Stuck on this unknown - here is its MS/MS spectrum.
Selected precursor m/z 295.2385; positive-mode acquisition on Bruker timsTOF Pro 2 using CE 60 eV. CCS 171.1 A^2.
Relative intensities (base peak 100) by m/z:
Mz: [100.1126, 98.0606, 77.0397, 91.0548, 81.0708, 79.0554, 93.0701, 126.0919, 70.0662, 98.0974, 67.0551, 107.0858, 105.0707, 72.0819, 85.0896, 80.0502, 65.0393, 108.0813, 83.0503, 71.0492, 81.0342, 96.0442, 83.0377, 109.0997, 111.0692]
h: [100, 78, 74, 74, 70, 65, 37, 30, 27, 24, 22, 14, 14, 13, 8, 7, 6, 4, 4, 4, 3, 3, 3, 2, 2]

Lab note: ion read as [M+H]+, so M = 295.2385 - 1.0073 = 294.2312 Da.
10 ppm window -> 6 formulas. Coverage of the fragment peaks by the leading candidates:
C17H30N2O2 +1.7 ppm, 100%
C14H31FN2O3 -2.2 ppm, 38%
C10H27FN8O +6.9 ppm, 46%
Final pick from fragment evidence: C17H30N2O2, at +1.7 ppm, RDBE 4.
Fragment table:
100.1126 C6H14N+, loss of C11H17NO2
98.0606 C5H8NO+, loss of C12H23NO
93.0701 C7H9+, loss of C10H22N2O2
91.0548 C7H7+, loss of C10H24N2O2
81.0708 C6H9+, loss of C11H22N2O2
79.0554 C6H7+, loss of C11H24N2O2
77.0397 C6H5+, loss of C11H26N2O2
Q: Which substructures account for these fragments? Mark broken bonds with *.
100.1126 *N(CC)CC(=C)C
98.0606 *C(=O)N(*)CC(=C)C
93.0701 *CC1(*)CCCCC1
81.0708 *C1(*)CCCCC1
The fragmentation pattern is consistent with C=C(C)CN(CC)C(=O)NC1CCOC2(CCCCC2)C1, formula C17H30N2O2.
